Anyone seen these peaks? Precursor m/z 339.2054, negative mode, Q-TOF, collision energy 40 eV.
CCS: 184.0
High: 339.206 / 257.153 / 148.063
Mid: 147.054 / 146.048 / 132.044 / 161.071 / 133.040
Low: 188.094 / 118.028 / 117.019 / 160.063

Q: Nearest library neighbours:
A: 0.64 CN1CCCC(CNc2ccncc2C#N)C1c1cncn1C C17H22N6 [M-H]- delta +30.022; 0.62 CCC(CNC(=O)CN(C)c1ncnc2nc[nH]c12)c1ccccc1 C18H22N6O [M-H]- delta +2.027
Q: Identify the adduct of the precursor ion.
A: [M-H]-
Q: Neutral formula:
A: C17H24N8
Q: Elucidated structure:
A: CN(CC1CCCN(C)C1c1ccnn1C)c1ncnc2nc[nH]c12
